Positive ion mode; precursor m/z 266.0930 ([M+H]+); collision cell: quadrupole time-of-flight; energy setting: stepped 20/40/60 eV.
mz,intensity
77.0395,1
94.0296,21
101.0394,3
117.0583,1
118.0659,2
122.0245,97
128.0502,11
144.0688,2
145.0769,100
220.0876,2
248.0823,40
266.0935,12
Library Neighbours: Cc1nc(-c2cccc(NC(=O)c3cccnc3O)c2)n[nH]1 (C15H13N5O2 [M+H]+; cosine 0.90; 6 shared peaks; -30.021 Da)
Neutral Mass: 265.0851
Candidate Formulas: C15H11N3O2 (+2.3 ppm), C13H16NO3P (-4.0 ppm), C12H15ClF3N (+4.6 ppm), C10H17FNO4P (-8.3 ppm); 22 CHNOPSFCl formulas within 10 ppm
Formula: C15H11N3O2
Precursor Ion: C15H12N3O2+
Neutral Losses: H2O (water) to 248.0823
Rdbe: 12
Smiles: O=C(Nc1cccc2cccnc12)c1ccc(=O)[nH]c1
